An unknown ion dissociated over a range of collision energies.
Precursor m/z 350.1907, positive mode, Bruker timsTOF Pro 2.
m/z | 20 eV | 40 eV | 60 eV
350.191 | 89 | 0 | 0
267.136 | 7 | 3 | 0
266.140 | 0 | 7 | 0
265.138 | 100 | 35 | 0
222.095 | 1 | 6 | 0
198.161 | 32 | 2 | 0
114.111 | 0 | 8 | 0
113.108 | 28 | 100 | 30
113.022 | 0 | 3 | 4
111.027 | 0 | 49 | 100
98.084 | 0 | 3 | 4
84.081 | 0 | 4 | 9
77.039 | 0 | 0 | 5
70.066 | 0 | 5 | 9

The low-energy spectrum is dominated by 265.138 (C14H21N2OS+), the high-energy spectrum by 111.027 (C6H7S+).
PRECURSOR_TYPE: [M+H]+. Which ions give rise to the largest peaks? 265.138 C14H21N2OS+, 198.161 C10H20N3O+, 113.108 C6H13N2+, 111.027 C6H7S+. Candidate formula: C18H27N3O2S. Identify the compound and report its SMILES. c1cc(CCC(=O)N2CCN(C(C)C(=O)NC3CC3)CC2)sc1C.
